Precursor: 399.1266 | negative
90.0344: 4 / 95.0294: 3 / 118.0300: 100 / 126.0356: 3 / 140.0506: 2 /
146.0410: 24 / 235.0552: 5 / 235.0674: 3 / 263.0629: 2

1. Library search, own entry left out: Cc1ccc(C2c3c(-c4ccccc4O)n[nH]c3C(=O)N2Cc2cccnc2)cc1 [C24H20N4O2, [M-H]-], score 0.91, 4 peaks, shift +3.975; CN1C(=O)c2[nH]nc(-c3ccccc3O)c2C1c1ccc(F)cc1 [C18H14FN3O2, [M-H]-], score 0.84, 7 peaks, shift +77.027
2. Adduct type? [M-H]-
3. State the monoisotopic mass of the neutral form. 400.1336
4. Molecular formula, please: C23H17FN4O2
5. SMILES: O=C1c2[nH]nc(-c3ccccc3O)c2C(c2ccc(F)cc2)N1Cc1cccnc1
6. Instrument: Bruker timsTOF Pro 2
7. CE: 60 eV
8. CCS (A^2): 194.4
